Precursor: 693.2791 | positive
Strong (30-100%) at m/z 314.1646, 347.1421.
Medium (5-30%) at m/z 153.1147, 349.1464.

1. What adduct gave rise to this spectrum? [2M+H]+
2. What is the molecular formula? C18H22N2O3S
3. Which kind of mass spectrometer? Bruker timsTOF Pro 2
4. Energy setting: 40 eV
5. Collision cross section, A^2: 243.0
